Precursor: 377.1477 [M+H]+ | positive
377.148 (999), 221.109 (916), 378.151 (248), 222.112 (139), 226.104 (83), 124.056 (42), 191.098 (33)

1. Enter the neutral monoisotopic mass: 376.1399
2. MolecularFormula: C20H19F3N2O2
3. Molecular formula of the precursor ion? C20H20F3N2O2+
4. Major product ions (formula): 226.104 C12H14F2NO+, 221.109 C12H14FN2O+, 124.056 C7H7FN+
5. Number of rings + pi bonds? 11
6. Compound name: 3-[2-(3,4-difluorophenyl)morpholin-4-yl]-1-(2-fluorophenyl)pyrrolidin-2-one
7. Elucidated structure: O=C1C(N2CCOC(c3ccc(F)c(F)c3)C2)CCN1c1ccccc1F
8. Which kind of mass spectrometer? Bruker timsTOF Pro 2
9. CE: 20 eV
10. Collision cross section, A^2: 190.0
